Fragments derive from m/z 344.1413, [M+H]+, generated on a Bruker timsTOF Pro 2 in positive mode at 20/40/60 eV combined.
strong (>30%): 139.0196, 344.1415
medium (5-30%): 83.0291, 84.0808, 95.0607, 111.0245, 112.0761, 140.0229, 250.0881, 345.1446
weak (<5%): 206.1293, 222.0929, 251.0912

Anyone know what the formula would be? C18H18FN3O3
Top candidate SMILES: O=C(Nc1ccccn1)C1CCCN(C(=O)c2ccc(O)c(F)c2)C1
